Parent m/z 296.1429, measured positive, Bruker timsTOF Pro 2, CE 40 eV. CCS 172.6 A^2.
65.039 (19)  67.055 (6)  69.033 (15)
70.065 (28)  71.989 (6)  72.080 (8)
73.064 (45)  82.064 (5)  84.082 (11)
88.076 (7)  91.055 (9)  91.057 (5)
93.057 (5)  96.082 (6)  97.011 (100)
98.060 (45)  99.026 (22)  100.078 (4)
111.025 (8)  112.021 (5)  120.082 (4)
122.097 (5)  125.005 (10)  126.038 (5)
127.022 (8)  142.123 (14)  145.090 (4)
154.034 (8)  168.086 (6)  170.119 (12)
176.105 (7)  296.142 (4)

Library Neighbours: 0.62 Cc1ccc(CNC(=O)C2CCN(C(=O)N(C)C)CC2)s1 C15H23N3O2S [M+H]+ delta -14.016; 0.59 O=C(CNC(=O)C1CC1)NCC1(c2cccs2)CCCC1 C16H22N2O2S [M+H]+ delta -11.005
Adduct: [M+H]+
Formula: C14H21N3O2S
Fragments: 98.060 C5H8NO+, 73.064 C4H9O+, 70.065 C4H8N+
Rdbe: 6
Smiles: c1(C2CC2)nnsc1C(=O)N1CC(CC)OC(CC)C1
